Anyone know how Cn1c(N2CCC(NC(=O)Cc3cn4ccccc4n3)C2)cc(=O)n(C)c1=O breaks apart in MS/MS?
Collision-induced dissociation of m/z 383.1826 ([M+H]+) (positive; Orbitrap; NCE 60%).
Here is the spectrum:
67.0538:2 69.0443:3 70.0647:16 71.0488:4 82.0283:11 87.0912:2 94.0647:9 105.0443:5 123.0913:3 131.0599:100 151.0861:17 156.0762:2 158.0708:10 159.0548:64 168.0765:3 208.1078:11
